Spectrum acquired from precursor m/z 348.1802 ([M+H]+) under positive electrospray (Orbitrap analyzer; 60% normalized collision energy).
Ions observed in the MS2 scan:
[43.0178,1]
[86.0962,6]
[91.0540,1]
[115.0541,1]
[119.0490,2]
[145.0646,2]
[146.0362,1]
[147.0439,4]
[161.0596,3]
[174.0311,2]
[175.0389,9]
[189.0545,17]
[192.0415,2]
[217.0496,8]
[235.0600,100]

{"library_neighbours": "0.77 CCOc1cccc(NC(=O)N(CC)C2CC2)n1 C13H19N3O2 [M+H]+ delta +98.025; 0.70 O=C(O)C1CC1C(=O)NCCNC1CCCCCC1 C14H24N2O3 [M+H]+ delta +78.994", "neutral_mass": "347.1733", "candidate_formulas": "C19H25NO5 (-1.0 ppm), C12H28ClF2N5S (+2.1 ppm), C10H24F3N7OS (+4.1 ppm); 21 CHNOPSFCl formulas within 5 ppm", "formula": "C19H25NO5", "smiles": "CCOC(=O)c1c(C)oc2c(CN3CCCCC3)cc(OC)c(O)c12"}
